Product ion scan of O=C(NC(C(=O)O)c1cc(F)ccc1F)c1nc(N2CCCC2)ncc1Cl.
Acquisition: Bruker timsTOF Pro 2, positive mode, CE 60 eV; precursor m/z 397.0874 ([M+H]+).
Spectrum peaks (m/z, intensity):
m/z	rel. int.	ion
140.0017	1.000
182.0487	0.374
112.9907	0.232
87.9958	0.164
128.0019	0.145
85.9802	0.086
115.0361	0.081	C6H5F2+
97.0767	0.079
153.0202	0.076
127.0362	0.047	C7H5F2+
95.0301	0.047
154.0183	0.043
